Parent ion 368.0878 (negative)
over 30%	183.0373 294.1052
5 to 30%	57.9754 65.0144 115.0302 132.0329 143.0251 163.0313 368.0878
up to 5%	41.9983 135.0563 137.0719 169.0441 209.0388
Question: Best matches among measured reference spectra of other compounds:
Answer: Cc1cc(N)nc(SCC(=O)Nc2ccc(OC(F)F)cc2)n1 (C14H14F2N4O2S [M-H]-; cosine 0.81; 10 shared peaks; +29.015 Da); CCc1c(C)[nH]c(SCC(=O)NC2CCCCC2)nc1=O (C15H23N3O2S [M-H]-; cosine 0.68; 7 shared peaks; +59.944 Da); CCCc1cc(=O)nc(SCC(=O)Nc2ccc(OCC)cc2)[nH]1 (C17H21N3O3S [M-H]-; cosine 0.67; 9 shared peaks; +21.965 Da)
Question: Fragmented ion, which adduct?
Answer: [M-H]-
Question: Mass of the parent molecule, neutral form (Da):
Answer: 369.0959
Question: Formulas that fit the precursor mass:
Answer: C16H17F2N3O3S (-2.1 ppm), C14H11F4N7O (-2.8 ppm), C14H17ClFN7S (+3.3 ppm), C17H21FNO3PS (-3.5 ppm), C9H17F2N9OS2 (-4.0 ppm); 62 CHNOPSFCl formulas within 5 ppm
Question: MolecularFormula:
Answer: C16H17F2N3O3S
Question: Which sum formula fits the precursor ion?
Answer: C16H16F2N3O3S-
Question: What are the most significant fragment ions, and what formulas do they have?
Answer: 169.0441 C7H9N2OS-, 137.0719 C7H9N2O-, 65.0144 C3HN2-, 57.9754 CNS-, 41.9983 CNO-
Question: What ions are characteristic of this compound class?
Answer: 41.9983 = cyanate
Question: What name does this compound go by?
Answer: MMP-9-IN-1
Question: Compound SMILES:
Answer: CCCc1cc(=O)[nH]c(SCC(=O)Nc2ccc(OC(F)F)cc2)n1
Question: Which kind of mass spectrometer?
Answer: Orbitrap ID-X, MSn scans merged into one pseudo-MS2
Question: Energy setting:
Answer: merged NCE 20/30/40/60
